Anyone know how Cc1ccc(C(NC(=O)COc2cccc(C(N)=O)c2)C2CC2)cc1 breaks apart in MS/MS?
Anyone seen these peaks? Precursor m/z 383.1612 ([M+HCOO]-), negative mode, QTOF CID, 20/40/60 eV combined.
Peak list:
Abundant (over 30%): m/z 136.040; 279.150; 337.155
Less abundant (5 to 30%): m/z 176.036; 187.088
Low abundance (up to 5%): m/z 135.057; 193.062
Ion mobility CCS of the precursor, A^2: 191.0
